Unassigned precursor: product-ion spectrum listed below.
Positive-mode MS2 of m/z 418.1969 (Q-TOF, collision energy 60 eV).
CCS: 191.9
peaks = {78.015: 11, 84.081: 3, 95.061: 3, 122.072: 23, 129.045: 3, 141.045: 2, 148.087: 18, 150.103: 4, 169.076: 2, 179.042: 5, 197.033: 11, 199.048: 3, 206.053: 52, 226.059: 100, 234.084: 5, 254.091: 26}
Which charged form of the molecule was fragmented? [M+H]+. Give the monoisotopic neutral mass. 417.1889. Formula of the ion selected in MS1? C20H23F3N7+. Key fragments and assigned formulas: 254.091 C12H11F3N3+, 226.059 C10H7F3N3+, 206.053 C10H6F2N3+. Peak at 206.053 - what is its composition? C10H6F2N3+. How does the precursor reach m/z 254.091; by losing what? C8H12N4. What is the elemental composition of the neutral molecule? C20H22F3N7. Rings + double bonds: 12. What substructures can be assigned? tertiary amine, aniline nitrogen, benzene ring, piperazine, pyrimidine, trifluoromethyl. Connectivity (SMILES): FC(F)(F)c1nc(NCCCN2CCN(c3ncccn3)CC2)c2ccccc2n1.
